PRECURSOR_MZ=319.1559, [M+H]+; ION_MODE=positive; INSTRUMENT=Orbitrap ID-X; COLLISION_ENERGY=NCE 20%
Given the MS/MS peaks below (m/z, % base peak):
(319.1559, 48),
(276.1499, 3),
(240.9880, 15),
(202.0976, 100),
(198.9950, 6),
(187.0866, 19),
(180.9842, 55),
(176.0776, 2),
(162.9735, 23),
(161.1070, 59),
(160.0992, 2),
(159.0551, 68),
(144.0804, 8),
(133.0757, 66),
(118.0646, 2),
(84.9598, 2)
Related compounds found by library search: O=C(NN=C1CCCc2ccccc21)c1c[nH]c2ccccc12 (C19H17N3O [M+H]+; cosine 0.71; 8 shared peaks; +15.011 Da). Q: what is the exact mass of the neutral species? 318.1481. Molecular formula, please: C19H18N4O. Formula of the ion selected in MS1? C19H19N4O+. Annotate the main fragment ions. 202.0976 C11H12N3O+; 187.0866 C11H11N2O+; 161.1070 C10H13N2+; 159.0551 C9H7N2O+; 144.0804 C10H10N+; 133.0757 C8H9N2+. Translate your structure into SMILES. O=C(NCCn1ccc2ccccc21)Nc1c[nH]c2ccccc12.
